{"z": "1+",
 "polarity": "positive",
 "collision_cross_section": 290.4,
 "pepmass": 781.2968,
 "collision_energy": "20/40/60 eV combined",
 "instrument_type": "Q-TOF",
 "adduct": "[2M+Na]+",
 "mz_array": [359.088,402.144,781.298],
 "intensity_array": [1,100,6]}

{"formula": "C21H21N3O4", "rdbe": "13"}
